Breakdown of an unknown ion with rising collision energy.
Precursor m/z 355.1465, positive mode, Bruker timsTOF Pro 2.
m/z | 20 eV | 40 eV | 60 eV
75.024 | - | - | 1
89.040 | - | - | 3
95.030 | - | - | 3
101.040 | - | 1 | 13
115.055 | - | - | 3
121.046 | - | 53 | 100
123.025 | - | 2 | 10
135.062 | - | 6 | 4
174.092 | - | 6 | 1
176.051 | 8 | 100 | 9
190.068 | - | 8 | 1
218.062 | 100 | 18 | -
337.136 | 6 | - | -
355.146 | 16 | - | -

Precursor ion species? [M+H]+. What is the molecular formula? C20H19FN2O3. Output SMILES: COCc1ccc(NC(=O)CCc2ncc(-c3ccc(F)cc3)o2)cc1. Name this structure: 3-[5-(4-fluorophenyl)-1,3-oxazol-2-yl]-N-[4-(methoxymethyl)phenyl]propanamide.
